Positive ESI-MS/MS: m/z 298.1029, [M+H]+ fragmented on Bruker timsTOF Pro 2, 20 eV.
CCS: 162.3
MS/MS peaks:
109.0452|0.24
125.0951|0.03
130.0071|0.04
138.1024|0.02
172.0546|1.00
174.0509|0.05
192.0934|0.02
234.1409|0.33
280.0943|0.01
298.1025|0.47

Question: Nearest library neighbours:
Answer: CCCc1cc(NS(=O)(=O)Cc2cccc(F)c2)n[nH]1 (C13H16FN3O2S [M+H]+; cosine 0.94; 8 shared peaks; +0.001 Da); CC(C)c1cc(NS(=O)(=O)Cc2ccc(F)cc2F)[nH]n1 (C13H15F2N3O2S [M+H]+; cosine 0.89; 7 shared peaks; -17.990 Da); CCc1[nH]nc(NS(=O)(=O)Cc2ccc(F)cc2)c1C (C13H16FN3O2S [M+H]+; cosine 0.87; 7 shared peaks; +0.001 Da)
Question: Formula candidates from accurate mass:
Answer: C14H20NO2PS (+1.3 ppm), C8H11F4N7O (-1.7 ppm), C18H13F2NO (-3.0 ppm), C13H16FN3O2S (+3.0 ppm), C10H20FN3O2S2 (-8.3 ppm); 36 CHNOPSFCl formulas within 10 ppm
Question: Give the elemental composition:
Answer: C13H16FN3O2S
Question: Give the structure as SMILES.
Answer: CC(C)c1cc(NS(=O)(=O)Cc2cccc(F)c2)[nH]n1
